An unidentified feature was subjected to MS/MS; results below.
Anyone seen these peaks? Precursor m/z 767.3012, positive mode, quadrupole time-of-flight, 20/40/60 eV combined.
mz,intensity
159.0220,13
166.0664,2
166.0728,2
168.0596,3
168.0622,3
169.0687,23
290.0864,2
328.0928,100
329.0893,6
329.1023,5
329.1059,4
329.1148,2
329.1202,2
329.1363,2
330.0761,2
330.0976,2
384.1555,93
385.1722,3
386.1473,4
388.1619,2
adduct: [2M+H]+
neutral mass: 383.1479
precursor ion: C36H47F4N6O4S2+
fragments: 384.1555 C18H24F2N3O2S+, 328.0928 C14H16F2N3O2S+, 159.0220 C5H7N2O2S+
formula: C18H23F2N3O2S
rdbe: 8
groups: aniline nitrogen, sulfonamide, benzene ring, pyrazole, aryl fluoride
smiles: Cc1nn(C(C)(C)C)c(C)c1S(=O)(=O)N1CCCc2ccc(F)c(F)c21
